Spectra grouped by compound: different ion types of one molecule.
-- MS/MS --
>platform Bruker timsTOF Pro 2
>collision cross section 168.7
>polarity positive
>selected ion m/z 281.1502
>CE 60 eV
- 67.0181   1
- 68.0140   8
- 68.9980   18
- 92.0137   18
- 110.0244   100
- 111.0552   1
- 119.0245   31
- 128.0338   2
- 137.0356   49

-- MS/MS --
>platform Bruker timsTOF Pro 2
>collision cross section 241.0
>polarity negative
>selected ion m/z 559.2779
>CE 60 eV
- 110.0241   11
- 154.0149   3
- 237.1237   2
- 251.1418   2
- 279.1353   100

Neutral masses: 280.1429 from 281.1502 as [M+H]+; 280.1426 from 559.2779 as [2M-H]-.
Question: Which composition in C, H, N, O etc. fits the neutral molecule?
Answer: C14H20N2O4
Question: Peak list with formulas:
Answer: from the [2M-H]- precursor, 279.1353 C14H19N2O4-; 110.0241 C5H4NO2-
Question: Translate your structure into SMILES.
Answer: CC(C)CC1COCCN1C(=O)c1cc(O)cc(O)n1
